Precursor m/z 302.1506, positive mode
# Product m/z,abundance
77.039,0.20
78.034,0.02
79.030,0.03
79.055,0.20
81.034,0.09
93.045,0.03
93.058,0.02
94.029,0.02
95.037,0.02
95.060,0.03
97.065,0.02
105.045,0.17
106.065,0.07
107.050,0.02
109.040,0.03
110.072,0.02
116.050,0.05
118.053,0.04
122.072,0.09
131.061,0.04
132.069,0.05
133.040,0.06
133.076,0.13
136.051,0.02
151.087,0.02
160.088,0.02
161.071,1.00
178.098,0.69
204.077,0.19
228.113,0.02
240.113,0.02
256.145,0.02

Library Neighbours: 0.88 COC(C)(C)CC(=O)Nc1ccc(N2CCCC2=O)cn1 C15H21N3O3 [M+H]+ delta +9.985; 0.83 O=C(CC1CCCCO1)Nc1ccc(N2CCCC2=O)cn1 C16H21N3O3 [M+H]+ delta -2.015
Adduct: [M+H]+
Formula: C16H19N3O3
Precursor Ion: C16H20N3O3+
Groups: amide; lactam; pyridine
Smiles: C1(=O)CCCN1c1ccc(NC(=O)C2CC3CCC2O3)nc1
Instrument: Bruker timsTOF Pro 2
Collision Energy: 60 eV
Ccs: 172.9
